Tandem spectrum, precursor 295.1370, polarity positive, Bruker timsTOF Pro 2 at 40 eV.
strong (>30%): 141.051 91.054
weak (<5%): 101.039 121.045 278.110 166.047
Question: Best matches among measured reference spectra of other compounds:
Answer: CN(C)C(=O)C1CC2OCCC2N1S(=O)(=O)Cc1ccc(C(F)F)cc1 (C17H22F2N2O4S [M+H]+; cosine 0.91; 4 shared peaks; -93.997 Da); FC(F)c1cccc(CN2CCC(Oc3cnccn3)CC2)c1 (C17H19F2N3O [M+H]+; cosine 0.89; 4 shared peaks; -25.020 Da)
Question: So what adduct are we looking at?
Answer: [M+H]+
Question: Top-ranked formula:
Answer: C14H16F2N4O
Question: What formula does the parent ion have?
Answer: C14H17F2N4O+
Question: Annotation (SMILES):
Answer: CCCc1nc(C(N)=O)nn1Cc1ccc(C(F)F)cc1
